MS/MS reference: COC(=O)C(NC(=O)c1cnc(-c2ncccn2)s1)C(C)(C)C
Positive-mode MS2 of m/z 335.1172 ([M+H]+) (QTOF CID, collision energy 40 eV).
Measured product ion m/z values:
-----
120.0565 | 5
163.0207 | 10
164.0283 | 100 [C7H6N3S+]
190.0081 | 8 [C8H4N3OS+]
207.0342 | 9 [C8H7N4OS+]
219.0339 | 4 [C9H7N4OS+]
232.0426 | 5
275.0973 | 79 [C13H15N4OS+]
-----
